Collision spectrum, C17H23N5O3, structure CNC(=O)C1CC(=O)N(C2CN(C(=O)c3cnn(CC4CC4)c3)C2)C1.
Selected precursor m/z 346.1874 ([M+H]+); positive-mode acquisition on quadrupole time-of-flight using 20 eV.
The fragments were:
strong (>30%): 149.0716 [C8H9N2O+] 199.1085 346.1886 [C17H24N5O3+]
medium (5-30%): 155.0822 [C7H11N2O2+] 181.0979 [C9H13N2O2+] 204.1143 [C11H14N3O+]
weak (<5%): 169.0980 [C8H13N2O2+] 178.0987 [C9H12N3O+]
